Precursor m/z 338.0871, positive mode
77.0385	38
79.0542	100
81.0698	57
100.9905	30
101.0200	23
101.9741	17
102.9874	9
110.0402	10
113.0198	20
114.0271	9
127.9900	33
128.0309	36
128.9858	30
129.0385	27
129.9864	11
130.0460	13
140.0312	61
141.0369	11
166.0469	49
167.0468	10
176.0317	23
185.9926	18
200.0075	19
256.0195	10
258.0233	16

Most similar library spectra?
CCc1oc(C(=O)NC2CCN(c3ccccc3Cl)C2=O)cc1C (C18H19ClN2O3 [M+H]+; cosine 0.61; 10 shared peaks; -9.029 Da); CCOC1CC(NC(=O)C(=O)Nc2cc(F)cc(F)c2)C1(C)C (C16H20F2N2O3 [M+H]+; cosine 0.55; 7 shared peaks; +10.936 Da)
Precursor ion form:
[M+H]+
Formulas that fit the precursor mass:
C10H20N5O2PS2 (+0.7 ppm), C16H14ClF2N3O (+1.4 ppm), C10H15F4NO7 (+4.0 ppm), C9H8F5N9 (-7.3 ppm), C11H11N7O6 (+8.1 ppm); 82 CHNOPSFCl formulas within 10 ppm
Give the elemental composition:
C16H14ClF2N3O
MS2 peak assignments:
128.9858 C4H2ClN2O+, 113.0198 C6H3F2+, 100.9905 C3H2ClN2+, 81.0698 C6H9+, 79.0542 C6H7+, 77.0385 C6H5+
Structure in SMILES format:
Fc1ccc(-n2ncc(N3CC4CC3(C)C4)c(Cl)c2=O)c(F)c1
Identify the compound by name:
4-chloro-2-(2,4-difluorophenyl)-5-{1-methyl-2-azabicyclo[2.1.1]hexan-2-yl}-2,3-dihydropyridazin-3-one
Which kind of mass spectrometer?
Bruker timsTOF Pro 2
Which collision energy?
60 eV
CCS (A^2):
171.2
